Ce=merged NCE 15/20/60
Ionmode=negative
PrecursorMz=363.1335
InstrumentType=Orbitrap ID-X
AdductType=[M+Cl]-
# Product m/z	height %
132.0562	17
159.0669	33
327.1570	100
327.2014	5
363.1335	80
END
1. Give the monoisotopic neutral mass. 328.1648
2. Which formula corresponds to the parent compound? C16H20N6O2
3. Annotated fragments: 327.1570 C16H19N6O2-; 159.0669 C8H7N4-
4. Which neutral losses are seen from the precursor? ClH (hydrogen chloride) to 327.1570
5. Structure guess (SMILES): CN1CC(CCNC(=O)Nc2cnn(-c3ccncc3)c2)CC1=O
6. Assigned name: 3-[2-(1-methyl-5-oxopyrrolidin-3-yl)ethyl]-1-[1-(pyridin-4-yl)-1H-pyrazol-4-yl]urea
